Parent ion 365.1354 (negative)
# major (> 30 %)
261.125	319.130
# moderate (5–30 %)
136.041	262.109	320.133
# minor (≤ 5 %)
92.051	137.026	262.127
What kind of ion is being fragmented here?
[M+HCOO]-
Formula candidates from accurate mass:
C16H20N2O5 (-0.1 ppm), C9H20N8O3S (-2.2 ppm), C7H19F3N8OS (+5.4 ppm), C15H25ClO5 (-5.8 ppm), C16H21ClN4O (-10.0 ppm); 47 CHNOPSFCl formulas within 10 ppm
Top-ranked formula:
C16H20N2O5
Precursor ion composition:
C17H21N2O7-
Fragment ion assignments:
319.130 C16H19N2O5-; 262.109 C14H16NO4-; 261.125 C14H17N2O3-; 136.041 C7H6NO2-
In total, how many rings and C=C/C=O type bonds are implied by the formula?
8
What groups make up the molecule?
amide; benzene ring; morpholine
Structure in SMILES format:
NC(=O)COc1cccc(C(=O)N2CCOCC23CCOC3)c1
Instrument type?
Bruker timsTOF Pro 2
Energy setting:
stepped 20/40/60 eV
Collision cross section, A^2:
181.4
